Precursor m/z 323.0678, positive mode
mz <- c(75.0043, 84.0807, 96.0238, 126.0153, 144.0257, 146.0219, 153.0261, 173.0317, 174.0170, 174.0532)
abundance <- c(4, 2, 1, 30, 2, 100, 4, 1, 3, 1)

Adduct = [M+H]+
Formula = C12H13F3N2O3S
Smiles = FC(F)(F)c1cccc(C(=O)NC2CCS(=O)(=O)C2C)n1
Instrument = Bruker timsTOF Pro 2
Collision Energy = 60 eV
Ccs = 166.6
